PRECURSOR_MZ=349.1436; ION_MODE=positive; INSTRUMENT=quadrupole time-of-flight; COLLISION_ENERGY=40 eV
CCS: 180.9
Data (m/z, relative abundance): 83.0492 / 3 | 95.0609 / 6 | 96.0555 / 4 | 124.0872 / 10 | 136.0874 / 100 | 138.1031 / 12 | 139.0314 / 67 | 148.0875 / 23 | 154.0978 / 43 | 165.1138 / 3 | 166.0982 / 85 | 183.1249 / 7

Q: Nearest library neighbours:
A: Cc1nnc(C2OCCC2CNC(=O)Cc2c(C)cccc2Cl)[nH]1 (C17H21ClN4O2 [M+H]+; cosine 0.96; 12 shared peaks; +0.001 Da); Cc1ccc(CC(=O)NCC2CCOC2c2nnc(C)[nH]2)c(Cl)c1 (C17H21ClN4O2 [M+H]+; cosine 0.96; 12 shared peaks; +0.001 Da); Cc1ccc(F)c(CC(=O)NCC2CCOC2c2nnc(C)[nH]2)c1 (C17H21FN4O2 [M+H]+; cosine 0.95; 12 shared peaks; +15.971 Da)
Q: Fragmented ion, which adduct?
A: [M+H]+
Q: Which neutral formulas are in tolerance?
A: C20H22F2OS (+1.1 ppm), C17H21ClN4O2 (+2.9 ppm), C10H24N2O11 (-4.8 ppm); 82 CHNOPSFCl formulas within 10 ppm
Q: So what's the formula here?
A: C17H21ClN4O2
Q: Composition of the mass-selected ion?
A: C17H22ClN4O2+
Q: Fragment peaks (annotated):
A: 183.1249 C8H15N4O+; 166.0982 C8H12N3O+; 154.0978 C7H12N3O+; 148.0875 C8H10N3+; 139.0314 C8H8Cl+; 138.1031 C7H12N3+; 136.0874 C7H10N3+; 124.0872 C6H10N3+
Q: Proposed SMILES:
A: Cc1nnc(C2OCCC2CNC(=O)Cc2cccc(C)c2Cl)[nH]1
